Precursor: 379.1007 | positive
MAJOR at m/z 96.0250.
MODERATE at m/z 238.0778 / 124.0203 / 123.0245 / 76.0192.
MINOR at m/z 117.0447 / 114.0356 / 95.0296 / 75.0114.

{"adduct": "[M+H]+", "formula": "C20H12F2N4O2", "fragments": "238.0778 C14H9FN3+; 123.0245 C7H4FO+", "smiles": "O=C(Nc1cccc(-c2noc(-c3ncccc3F)n2)c1)c1ccccc1F", "instrument": "Bruker timsTOF Pro 2", "collision_energy": "40 eV", "ccs": "188.2"}
